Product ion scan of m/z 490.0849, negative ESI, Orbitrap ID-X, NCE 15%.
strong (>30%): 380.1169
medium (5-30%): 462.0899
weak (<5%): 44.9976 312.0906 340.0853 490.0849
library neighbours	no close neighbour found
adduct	[M+HCOO]-
formula	C21H20ClN3O4S
groups	amide; lactam; sulfonamide; benzene ring; indole; aryl chloride
smiles	c1(N2C(=O)C(C)CS2(=O)=O)ccc(C(=O)NCCc2c[nH]c3ccccc23)c(Cl)c1
